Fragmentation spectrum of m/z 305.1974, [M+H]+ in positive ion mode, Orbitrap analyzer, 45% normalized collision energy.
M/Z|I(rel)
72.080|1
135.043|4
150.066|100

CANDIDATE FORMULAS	C16H24N4O2 (+0.6 ppm), C13H25FN4O3 (-3.1 ppm), C11H25ClN8 (+3.5 ppm), C11H24F4N4O (+4.9 ppm); 7 CHNOPSFCl formulas within 5 ppm
FORMULA	C16H24N4O2
SMILES	c1(NC)ccc(NC(=O)C(=O)NC2CCCC(C)C2C)cn1
